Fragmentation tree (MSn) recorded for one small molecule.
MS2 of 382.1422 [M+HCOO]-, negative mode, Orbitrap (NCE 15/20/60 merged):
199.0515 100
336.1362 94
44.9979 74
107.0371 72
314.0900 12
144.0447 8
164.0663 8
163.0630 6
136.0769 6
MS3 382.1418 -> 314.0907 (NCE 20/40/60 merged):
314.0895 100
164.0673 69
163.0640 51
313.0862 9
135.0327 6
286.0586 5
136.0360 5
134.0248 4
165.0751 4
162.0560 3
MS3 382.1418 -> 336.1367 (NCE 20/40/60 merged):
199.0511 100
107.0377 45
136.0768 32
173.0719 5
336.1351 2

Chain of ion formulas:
C20H20N3O5- -(CH2O2)-> C19H18N3O3-
Question: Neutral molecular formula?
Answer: C19H19N3O3
Question: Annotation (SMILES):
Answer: CCOc1ccc(NC(=O)NCc2ccnc(-c3ccco3)c2)cc1
